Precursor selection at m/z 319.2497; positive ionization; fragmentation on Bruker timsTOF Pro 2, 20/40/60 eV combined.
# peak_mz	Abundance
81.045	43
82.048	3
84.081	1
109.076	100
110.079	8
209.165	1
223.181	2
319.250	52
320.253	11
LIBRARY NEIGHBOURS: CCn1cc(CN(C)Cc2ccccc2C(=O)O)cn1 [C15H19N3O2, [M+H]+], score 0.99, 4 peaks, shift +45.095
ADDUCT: [M+H]+
CANDIDATE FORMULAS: C18H30N4O (+1.5 ppm), C15H31FN4O2 (-2.1 ppm), C18H38S2 (+2.9 ppm), C15H34N4OS (-9.1 ppm); 9 CHNOPSFCl formulas within 10 ppm
FORMULA: C18H30N4O
PRECURSOR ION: C18H31N4O+
FRAGMENTS: 109.076 C6H9N2+, 81.045 C4H5N2+
RDBE: 6
NAME: N-cyclohexyl-1-[(1-ethyl-1H-pyrazol-4-yl)methyl]piperidine-3-carboxamide
SMILES: CCn1cc(CN2CCCC(C(=O)NC3CCCCC3)C2)cn1
